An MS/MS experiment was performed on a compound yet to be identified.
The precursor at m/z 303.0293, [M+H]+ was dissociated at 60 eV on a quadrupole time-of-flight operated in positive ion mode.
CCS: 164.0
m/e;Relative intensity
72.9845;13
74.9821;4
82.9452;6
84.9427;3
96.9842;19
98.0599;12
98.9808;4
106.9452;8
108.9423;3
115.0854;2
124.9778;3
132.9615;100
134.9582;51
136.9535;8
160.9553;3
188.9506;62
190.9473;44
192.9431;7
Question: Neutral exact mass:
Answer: 302.0225
Question: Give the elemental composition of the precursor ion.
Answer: C12H13Cl2N2O3+
Question: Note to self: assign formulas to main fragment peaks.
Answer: 188.9506 C7H3Cl2O2+, 132.9615 C5H3Cl2+, 98.0599 C5H8NO+, 96.9842 C5H2Cl+
Question: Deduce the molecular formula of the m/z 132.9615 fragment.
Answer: C5H3Cl2+
Question: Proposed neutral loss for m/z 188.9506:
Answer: C5H10N2O
Question: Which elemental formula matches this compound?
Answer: C12H12Cl2N2O3
Question: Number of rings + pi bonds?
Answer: 7
Question: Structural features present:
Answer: amide; phenol; benzene ring; aryl chloride
Question: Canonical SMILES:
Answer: NC(=O)CC1CN(C(=O)c2c(O)cc(Cl)cc2Cl)C1
